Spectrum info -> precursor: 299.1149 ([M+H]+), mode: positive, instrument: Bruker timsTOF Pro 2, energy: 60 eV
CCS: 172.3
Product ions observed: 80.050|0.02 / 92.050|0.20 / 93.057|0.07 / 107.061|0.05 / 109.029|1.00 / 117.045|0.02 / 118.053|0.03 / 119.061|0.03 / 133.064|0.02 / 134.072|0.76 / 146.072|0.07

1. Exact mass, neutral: 298.1066
2. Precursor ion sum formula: C15H15N4O3+
3. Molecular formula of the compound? C15H14N4O3
4. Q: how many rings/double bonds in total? 11
5. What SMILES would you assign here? O=C(NCC(=O)Nc1nc2ccccc2[nH]1)c1ccoc1C
